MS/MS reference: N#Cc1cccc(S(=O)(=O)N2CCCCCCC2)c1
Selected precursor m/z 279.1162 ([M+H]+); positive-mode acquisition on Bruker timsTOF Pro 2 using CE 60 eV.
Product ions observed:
ms2 <- data.frame(peak_mz = c(102.0342, 70.0651, 75.0230, 130.0407, 84.0802, 98.0969, 76.0179, 74.0143, 66.0468, 79.0531),
  RelativeIntensity = c(100, 31, 22, 12, 10, 9, 6, 3, 2, 2),
  annotation = c("C7H4N+", "C4H8N+", "C6H3+", NA, "C5H10N+", "C6H12N+", NA, "C6H2+", "C5H6+", "C6H7+"))
